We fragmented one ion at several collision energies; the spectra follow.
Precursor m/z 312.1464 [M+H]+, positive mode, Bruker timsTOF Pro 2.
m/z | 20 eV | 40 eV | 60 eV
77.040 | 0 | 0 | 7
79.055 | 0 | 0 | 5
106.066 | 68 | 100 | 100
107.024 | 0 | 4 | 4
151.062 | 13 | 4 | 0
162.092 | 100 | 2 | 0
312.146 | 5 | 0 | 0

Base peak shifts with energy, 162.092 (C10H12NO+) first, then 106.066 (C7H8N+) at the top of the ramp.
{"fragments": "162.092 C10H12NO+; 151.062 C6H7N4O+; 106.066 C7H8N+", "formula": "C16H17N5O2", "smiles": "CCNC(=O)c1ccc(CNc2ncnc3onc(C)c23)cc1"}
